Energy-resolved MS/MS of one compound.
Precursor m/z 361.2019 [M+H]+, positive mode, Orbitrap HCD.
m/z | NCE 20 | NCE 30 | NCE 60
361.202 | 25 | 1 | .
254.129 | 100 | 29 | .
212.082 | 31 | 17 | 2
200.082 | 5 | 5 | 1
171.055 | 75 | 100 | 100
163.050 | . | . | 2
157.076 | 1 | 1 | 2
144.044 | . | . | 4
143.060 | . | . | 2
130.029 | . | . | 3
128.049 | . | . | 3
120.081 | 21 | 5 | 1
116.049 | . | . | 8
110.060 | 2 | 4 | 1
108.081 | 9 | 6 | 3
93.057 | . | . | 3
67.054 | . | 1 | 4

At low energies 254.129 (C15H16N3O+) dominates the spectrum; 171.055 (C10H7N2O+) does so at high energies.
Q: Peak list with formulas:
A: 254.129 C15H16N3O+, 212.082 C12H10N3O+, 171.055 C10H7N2O+, 120.081 C8H10N+
Q: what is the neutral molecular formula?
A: C22H24N4O
Q: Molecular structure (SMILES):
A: CN(c1ccccc1)C1CCN(C(=O)c2ccnn2-c2ccccc2)CC1
